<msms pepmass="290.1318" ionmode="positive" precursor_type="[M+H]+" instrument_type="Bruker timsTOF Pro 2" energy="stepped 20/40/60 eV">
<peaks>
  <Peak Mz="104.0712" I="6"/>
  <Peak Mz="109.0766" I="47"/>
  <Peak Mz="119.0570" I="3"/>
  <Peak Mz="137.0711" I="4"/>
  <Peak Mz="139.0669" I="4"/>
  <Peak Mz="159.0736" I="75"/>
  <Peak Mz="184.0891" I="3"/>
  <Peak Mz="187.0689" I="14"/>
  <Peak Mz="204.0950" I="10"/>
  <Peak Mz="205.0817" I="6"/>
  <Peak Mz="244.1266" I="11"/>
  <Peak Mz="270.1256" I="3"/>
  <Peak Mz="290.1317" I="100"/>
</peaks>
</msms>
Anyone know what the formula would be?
C12H17F2N3O3
Predicted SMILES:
Cc1nn(C(F)F)c(C)c1CC(=O)NC(C)(C)C(=O)O
